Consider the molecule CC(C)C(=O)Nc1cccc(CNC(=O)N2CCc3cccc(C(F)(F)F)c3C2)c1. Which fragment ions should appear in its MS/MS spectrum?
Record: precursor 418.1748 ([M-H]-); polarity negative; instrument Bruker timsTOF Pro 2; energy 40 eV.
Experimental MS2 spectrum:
mz_values: [127.036,147.056,160.058,162.092,180.062,189.103,191.120,198.053,217.098]
intensity_values: [8.8,21.9,2.7,4.0,27.9,4.0,3.2,6.1,100.0]
